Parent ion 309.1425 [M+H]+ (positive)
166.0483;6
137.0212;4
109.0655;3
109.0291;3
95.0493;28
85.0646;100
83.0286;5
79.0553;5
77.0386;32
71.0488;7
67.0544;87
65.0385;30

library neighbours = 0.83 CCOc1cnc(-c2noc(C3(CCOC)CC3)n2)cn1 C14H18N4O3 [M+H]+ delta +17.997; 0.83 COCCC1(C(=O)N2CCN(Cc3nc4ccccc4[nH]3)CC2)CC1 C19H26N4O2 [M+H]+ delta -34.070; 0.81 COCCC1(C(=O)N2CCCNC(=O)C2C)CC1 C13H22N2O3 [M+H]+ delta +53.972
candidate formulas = C13H19F3N2O3 (+1.4 ppm), C18H22ClFO (+2.9 ppm), C13H22F2N2O2S (-5.8 ppm), C11H19ClF2N6 (+7.9 ppm); 33 CHNOPSFCl formulas within 10 ppm
formula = C13H19F3N2O3
fragments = 95.0493 C6H7O+, 85.0646 C5H9O+, 77.0386 C6H5+, 67.0544 C5H7+, 65.0385 C5H5+
smiles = C(=O)(N1CC(C(N)=O)C(C(F)(F)F)C1)C1(CCOC)CC1
instrument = Bruker timsTOF Pro 2
collision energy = 60 eV
ccs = 161.6
